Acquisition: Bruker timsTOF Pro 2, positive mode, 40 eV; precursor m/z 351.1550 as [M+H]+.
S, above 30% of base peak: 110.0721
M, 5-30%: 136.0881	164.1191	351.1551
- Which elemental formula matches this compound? C16H17F3N6
- Determine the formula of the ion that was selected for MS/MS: C16H18F3N6+
- Annotation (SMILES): FC(F)(F)c1ccc(C#N)c(NC2CCN(c3nccn3C)CC2)n1
